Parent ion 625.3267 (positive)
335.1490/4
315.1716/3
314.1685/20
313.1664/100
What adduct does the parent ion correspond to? [2M+H]+
What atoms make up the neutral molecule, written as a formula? C17H20N4O2
Major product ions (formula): 313.1664 C17H21N4O2+
MS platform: Bruker timsTOF Pro 2
Collision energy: 20 eV
Collision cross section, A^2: 248.1
